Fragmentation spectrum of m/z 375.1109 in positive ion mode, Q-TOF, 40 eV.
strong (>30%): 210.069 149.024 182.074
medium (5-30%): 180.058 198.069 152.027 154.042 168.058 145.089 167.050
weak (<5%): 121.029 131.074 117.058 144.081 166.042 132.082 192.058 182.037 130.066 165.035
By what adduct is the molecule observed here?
[M+H]+
Precursor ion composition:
C19H20ClN2O4+
Which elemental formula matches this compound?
C19H19ClN2O4
Top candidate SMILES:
O=C(O)c1cccc(C(=O)NCc2cc(Cl)ccc2N2CCOCC2)c1
